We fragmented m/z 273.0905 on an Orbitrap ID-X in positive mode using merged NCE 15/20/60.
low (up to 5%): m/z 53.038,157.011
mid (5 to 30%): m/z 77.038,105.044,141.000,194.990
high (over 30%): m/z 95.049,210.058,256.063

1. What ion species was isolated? [M+NH4]+
2. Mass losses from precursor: H3N (ammonia from the adduct) to 256.063
3. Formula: C11H13NO4S
4. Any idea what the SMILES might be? O=C(O)C1CCCN1S(=O)(=O)c1ccccc1
